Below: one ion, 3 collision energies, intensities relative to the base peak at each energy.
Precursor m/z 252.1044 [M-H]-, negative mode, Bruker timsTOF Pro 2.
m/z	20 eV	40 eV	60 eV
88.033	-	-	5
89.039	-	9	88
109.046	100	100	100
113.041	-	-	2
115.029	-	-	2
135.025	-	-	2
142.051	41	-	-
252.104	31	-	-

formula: C13H16FNO3
smiles: O=C(Cc1cccc(F)c1)NCC1(O)CCOC1
